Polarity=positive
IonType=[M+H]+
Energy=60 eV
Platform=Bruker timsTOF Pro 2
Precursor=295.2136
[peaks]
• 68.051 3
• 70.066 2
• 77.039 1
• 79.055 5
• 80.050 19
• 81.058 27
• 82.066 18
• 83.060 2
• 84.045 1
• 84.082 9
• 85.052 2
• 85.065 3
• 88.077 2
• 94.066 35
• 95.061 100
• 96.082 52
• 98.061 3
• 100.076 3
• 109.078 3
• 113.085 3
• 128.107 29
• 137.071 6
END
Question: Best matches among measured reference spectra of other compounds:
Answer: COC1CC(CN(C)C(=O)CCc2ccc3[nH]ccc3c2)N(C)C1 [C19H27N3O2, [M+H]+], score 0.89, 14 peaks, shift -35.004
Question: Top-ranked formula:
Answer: C15H26N4O2
Question: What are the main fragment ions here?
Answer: 128.107 C7H14NO+, 96.082 C6H10N+, 95.061 C5H7N2+, 94.066 C6H8N+, 84.082 C5H10N+, 82.066 C5H8N+, 81.058 C5H7N+, 80.050 C5H6N+
Question: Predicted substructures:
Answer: amide, methoxy, tertiary amine, pyrrolidine, pyrazole
Question: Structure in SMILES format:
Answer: N(C)(CC1CC(OC)CN1C)C(=O)CCc1cnn(C)c1
